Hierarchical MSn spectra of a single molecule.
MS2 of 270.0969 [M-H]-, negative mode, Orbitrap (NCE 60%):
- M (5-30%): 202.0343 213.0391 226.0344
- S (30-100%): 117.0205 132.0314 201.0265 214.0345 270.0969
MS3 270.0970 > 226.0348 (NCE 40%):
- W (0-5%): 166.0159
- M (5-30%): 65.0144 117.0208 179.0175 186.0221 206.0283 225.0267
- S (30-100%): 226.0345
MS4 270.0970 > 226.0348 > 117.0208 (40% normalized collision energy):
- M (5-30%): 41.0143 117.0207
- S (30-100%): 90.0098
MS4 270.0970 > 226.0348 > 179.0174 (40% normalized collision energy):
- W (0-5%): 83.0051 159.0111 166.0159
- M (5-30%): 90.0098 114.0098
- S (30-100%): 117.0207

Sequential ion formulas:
C11H11F3N5- -(C3H8)-> C8H3F3N5- -(C3H2F3N)-> C5HN4-
C11H11F3N5- -(C3H8)-> C8H3F3N5- -(CH2FN)-> C7HF2N4-
Formula	C11H12F3N5
Smiles	FC(F)(F)c1nc(N2CCCCC2)c2[nH]cnc2n1
